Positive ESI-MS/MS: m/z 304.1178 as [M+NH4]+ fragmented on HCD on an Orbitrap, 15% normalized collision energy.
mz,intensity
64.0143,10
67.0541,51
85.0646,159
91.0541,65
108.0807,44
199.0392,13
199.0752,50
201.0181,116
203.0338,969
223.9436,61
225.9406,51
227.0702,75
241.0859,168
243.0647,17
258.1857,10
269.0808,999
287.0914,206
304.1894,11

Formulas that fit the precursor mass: C10H7FN10 (+0.2 ppm), C16H14O5 (-0.5 ppm), C7H16FN4O5P (-0.9 ppm); 23 CHNOPSFCl formulas within 5 ppm
Neutral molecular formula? C16H14O5
How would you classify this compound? Coumarins and derivatives / Furanocoumarins
Which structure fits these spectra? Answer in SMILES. CC1(C)OC1COc1c2occc2cc2ccc(=O)oc12
What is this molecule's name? Heraclenin
Occurrence, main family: Apiaceae
